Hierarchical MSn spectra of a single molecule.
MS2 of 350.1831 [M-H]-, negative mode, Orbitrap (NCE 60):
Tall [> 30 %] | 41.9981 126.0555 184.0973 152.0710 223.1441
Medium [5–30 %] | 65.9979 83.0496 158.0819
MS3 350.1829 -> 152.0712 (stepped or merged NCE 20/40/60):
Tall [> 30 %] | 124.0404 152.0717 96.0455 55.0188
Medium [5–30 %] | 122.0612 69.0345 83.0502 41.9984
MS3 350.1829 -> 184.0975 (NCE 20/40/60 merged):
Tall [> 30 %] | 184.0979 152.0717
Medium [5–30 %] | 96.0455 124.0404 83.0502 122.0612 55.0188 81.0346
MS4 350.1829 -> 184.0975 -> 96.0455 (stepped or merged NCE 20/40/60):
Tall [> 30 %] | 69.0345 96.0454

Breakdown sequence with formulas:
C16H24N5O4- -(C8H14N4O2)-> C8H10NO2-
C16H24N5O4- -(C7H10N4O)-> C9H14NO3- -(C4H8O2)-> C5H6NO-
What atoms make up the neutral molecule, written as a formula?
C16H25N5O4
Canonical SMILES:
n1cc(C(=O)N2CCC(NC(=O)C3(OC)CCCOC3)CC2C)n[nH]1
